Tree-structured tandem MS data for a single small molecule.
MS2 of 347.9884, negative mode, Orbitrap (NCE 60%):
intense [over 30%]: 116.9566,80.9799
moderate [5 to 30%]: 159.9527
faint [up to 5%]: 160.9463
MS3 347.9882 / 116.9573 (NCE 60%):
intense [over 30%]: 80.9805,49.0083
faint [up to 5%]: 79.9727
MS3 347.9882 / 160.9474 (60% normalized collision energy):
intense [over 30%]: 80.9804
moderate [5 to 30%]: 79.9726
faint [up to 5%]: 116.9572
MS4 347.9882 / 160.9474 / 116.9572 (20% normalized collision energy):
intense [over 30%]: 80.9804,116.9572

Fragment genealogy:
C11H11ClN3O4S2-, minus C7H9N3O4S gives C4H2ClS-
- Which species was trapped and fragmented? [M-H]-
- What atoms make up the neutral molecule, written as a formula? C11H12ClN3O4S2
- SMILES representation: Cc1c(C(NS(=O)(=O)c2ccc(Cl)s2)C(=O)O)cnn1C
